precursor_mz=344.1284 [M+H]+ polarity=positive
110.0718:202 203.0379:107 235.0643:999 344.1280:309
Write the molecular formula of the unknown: C17H18ClN5O. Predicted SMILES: COC1CC(c2nnc3n2CCC3)N(c2ccc(C#N)c(Cl)c2)C1. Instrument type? Bruker timsTOF Pro 2. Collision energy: 20 eV. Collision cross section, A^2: 185.3.
